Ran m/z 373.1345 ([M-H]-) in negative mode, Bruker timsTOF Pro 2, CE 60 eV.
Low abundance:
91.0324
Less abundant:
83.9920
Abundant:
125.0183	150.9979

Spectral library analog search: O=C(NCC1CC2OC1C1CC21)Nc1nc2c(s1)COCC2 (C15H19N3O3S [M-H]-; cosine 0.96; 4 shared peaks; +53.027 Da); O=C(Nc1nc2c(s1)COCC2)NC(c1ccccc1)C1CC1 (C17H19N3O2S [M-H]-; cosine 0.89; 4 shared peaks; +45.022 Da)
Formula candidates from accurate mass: C19H28Cl2O3 (+0.6 ppm), C16H16F2N8O (+0.7 ppm), C18H22N4O3S (+1.4 ppm), C16H27N2O4PS (-3.0 ppm), C11H25ClFN6O3P (+5.2 ppm); 102 CHNOPSFCl formulas within 10 ppm
What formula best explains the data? C18H22N4O3S
Main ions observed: 150.9979 C6H3N2OS-, 125.0183 C5H5N2S-, 83.9920 C3H2NS-
Tentative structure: c1ccc(C(=O)N(C)C)cc1CCNC(=O)Nc1nc2c(s1)COCC2
